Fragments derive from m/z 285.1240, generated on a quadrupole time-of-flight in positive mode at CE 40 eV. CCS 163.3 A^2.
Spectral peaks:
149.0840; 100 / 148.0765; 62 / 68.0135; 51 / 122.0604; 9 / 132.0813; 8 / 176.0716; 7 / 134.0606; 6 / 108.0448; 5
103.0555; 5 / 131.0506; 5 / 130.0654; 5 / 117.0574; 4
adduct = [M+H-NH3]+
formula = C16H19N3O3
smiles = c1ccc2c(c1O)N(C(=O)c1cc(C(C)(C)N)no1)CCC2
